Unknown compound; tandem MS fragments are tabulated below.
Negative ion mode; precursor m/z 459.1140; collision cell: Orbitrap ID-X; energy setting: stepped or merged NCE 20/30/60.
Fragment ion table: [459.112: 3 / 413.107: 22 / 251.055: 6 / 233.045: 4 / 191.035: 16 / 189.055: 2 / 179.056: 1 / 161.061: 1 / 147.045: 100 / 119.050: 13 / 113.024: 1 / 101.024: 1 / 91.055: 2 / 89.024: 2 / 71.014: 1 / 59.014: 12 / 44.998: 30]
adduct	[M+HCOO]-
formula	C18H22O11
np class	Terpenoids; Monoterpenoids; Iridoids monoterpenoids
smiles	CC(=O)OCC1=CC2OC(=O)C3=COC(OC4OC(CO)C(O)C(O)C4O)C1C32
name	Asperuloside
reported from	Morinda citrifolia, Paederia scandens, among others
